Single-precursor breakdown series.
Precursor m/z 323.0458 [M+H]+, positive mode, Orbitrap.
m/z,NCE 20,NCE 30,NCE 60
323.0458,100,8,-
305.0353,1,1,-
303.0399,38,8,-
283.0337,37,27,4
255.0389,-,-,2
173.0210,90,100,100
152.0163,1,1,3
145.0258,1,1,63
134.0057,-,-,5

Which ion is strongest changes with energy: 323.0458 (C15H10F3N2OS+) at the low end, 173.0210 (C8H4F3O+) at the high end.
Formula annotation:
C15H9F3N2OS
Proposed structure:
O=C(Nc1nc2ccccc2s1)c1ccccc1C(F)(F)F
Q: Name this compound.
N-(1,3-benzothiazol-2-yl)-2-(trifluoromethyl)benzamide
